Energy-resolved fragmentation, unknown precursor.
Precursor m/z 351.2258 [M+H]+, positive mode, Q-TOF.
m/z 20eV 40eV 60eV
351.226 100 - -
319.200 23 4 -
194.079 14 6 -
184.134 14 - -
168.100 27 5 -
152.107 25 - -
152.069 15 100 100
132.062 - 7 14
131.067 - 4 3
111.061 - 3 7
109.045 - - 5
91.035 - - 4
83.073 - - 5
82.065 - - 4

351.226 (C17H30F3N2O2+) is most intense at low collision energy but is overtaken by 152.069 (C6H9F3N+) at high collision energy.
Q: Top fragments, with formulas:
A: 319.200 C16H26F3N2O+; 194.079 C8H11F3NO+; 184.134 C10H18NO2+; 168.100 C7H13F3N+; 152.107 C9H14NO+; 152.069 C6H9F3N+; 132.062 C6H8F2N+
Q: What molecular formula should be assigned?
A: C17H29F3N2O2
Q: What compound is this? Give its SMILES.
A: COCCC1(CNC(=O)N2CCC(C(F)(F)F)C2(C)C)CCCC1
